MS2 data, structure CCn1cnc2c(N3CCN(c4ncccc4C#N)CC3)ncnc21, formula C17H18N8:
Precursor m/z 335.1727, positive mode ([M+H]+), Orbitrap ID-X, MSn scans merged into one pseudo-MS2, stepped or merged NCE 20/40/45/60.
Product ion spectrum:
pico 44.0495 intens. 12, pico 78.0337 intens. 17, pico 105.0446 intens. 10, pico 119.0352 intens. 10, pico 119.0603 intens. 10, pico 135.0664 intens. 17, pico 146.0711 intens. 92, pico 162.0774 intens. 47, pico 172.0868 intens. 13, pico 190.1087 intens. 100, pico 216.1245 intens. 9, pico 335.1726 intens. 74
